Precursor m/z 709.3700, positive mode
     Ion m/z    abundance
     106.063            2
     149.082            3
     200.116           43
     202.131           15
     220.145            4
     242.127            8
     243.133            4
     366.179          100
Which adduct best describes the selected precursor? [2M+Na]+. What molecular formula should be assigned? C19H25N3O3. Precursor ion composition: C38H50N6NaO6+. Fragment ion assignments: 366.179 C19H25N3NaO3+, 242.127 C12H17N3NaO+, 220.145 C12H18N3O+, 202.131 C10H17N3Na+, 200.116 C10H15N3Na+. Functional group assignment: amide, methoxy, benzene ring, piperidine, pyrazole. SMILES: COc1ccccc1OCC(=O)N1CCCCC1Cn1cc(C)cn1. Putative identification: 2-(2-methoxyphenoxy)-1-{2-[(4-methyl-1H-pyrazol-1-yl)methyl]piperidin-1-yl}ethan-1-one. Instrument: Bruker timsTOF Pro 2. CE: 60 eV. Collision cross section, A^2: 263.3.
